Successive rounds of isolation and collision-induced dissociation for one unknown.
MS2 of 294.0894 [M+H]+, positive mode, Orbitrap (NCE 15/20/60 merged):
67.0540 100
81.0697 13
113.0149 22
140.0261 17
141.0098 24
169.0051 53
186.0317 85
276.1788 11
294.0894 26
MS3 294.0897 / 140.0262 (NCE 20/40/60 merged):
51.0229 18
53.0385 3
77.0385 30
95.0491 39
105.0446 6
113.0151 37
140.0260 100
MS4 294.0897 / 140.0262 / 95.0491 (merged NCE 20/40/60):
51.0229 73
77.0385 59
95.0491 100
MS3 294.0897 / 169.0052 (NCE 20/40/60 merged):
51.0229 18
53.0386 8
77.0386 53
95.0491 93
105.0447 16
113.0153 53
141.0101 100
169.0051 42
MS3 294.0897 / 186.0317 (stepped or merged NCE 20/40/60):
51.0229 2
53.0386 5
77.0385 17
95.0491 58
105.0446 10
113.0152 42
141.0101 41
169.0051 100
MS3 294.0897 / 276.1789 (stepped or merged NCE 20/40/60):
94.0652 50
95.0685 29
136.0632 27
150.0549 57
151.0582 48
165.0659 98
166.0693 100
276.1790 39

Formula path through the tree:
C15H17ClNO3+, minus C8H10O3 gives C7H7ClN+
C15H17ClNO3+, minus C7H11NO gives C8H6ClO2+
C15H17ClNO3+, minus C7H8O gives C8H9ClNO2+
1. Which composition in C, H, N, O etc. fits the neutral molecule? C15H16ClNO3
2. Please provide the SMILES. O=C(CC1C=CCC1)NC(C(=O)O)c1ccc(Cl)cc1
